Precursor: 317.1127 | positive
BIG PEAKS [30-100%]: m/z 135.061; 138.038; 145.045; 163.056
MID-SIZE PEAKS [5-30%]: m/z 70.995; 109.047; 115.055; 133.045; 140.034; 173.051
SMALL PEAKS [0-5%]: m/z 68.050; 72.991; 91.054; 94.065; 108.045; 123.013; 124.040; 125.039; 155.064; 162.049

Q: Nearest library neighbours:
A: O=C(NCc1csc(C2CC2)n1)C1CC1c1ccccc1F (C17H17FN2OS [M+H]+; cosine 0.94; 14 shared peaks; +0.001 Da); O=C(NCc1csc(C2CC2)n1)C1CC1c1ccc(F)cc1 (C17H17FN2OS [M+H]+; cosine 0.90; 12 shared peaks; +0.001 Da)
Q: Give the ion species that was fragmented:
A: [M+H]+
Q: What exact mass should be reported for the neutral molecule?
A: 316.1046
Q: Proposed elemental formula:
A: C17H17FN2OS
Q: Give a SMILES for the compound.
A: C1(C(=O)NCc2csc(C3CC3)n2)CC1c1cccc(F)c1
Q: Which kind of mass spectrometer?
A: Bruker timsTOF Pro 2
Q: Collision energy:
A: 40 eV
Q: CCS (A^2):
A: 179.6
